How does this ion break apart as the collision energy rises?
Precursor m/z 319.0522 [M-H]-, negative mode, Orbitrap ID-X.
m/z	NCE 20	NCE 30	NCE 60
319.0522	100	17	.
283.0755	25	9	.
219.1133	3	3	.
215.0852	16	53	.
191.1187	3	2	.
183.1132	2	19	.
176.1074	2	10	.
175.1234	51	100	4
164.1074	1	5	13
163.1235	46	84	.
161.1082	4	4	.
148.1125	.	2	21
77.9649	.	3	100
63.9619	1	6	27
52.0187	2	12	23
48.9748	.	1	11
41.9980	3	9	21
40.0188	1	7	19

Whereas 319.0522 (C12H16ClN2O4S-) is the most intense fragment under gentle conditions, 77.9649 (NO2S-) prevails under harsh ones.
Base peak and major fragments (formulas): 283.0755 C12H15N2O4S-; 215.0852 C9H15N2O2S-; 77.9649 NO2S-; 63.9619 O2S-; 52.0187 C3H2N-; 48.9748 HOS-; 41.9980 CNO-; 40.0188 C2H2N-
Empirical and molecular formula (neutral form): C12H17ClN2O4S
Tentative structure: C1CC(CC)CN(C(=O)c2cc(S(N)(=O)=O)oc2Cl)C1
